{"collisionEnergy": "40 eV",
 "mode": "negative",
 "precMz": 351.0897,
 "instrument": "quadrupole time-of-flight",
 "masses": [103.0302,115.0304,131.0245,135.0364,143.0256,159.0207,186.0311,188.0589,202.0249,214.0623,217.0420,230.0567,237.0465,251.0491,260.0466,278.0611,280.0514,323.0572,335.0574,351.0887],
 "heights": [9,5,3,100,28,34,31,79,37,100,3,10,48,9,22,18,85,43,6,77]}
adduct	[M-H]-
formula	C18H13FN4O3
name	3-ethyl-7-[3-(2-fluorophenyl)-1,2,4-oxadiazol-5-yl]-1,2,3,4-tetrahydroquinazoline-2,4-dione
smiles	n1oc(-c2ccc3c(=O)n(CC)c(=O)[nH]c3c2)nc1-c1ccccc1F
